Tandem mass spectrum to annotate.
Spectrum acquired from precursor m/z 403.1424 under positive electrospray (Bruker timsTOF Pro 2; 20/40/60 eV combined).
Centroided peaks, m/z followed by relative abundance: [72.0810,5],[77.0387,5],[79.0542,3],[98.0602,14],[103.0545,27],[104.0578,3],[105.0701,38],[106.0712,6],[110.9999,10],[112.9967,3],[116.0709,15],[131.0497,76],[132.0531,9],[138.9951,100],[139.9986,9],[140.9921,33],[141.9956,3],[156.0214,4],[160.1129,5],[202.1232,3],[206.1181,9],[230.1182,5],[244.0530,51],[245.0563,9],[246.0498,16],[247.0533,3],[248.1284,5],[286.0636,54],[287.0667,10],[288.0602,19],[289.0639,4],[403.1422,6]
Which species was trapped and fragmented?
[M+H]+
What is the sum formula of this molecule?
C21H23ClN2O4
Does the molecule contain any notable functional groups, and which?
carboxylic acid, amide, benzene ring, aryl chloride
Structure, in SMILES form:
CC(C)C(NC(=O)CC(NC(=O)c1ccccc1Cl)c1ccccc1)C(=O)O
